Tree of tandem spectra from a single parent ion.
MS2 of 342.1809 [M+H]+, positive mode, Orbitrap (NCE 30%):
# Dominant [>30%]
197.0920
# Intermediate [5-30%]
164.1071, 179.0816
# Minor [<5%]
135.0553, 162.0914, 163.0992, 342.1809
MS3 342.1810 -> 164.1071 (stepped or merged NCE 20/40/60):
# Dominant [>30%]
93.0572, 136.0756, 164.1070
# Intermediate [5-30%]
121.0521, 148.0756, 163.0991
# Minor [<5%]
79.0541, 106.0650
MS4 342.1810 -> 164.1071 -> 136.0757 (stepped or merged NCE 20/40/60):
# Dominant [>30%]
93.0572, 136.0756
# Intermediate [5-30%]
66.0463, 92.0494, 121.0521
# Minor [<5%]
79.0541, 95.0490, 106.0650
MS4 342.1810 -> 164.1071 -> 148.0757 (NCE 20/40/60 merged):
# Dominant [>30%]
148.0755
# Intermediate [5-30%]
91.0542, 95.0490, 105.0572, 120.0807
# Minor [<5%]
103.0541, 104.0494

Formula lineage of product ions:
C19H24N3O3+ -(C9H10N2O2)-> C10H14NO+ -(C2H4)-> C8H10NO+
C19H24N3O3+ -(C9H10N2O2)-> C10H14NO+ -(CH4)-> C9H10NO+
{"formula": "C19H23N3O3", "smiles": "C1Cc2cc(OC)ccc2N(C(=O)c2n[nH]c3c2CC(C)OC3C)C1"}
